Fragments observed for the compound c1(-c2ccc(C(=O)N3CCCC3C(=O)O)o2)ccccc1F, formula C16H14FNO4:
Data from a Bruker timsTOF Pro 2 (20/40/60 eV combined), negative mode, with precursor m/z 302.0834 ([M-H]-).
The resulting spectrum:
30-100%:
161.0408 [C10H6FO-] 258.0942 [C15H13FNO2-]
5-30%:
95.0309 [C6H4F-] 141.0347 [C10H5O-] 162.0567 302.0843 [C16H13FNO4-]
0-5%:
75.0249 112.0311 [C9H4-] 140.0263 [C10H4O-] 169.0297 [C11H5O2-]
